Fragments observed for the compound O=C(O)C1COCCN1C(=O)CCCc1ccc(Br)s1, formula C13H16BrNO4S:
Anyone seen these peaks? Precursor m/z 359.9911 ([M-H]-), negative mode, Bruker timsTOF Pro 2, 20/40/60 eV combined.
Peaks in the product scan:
[78.9182,100%][Br-] [130.0506,34%][C5H8NO3-] [246.9430,96%] [359.9895,24%][C13H15BrNO4S-]
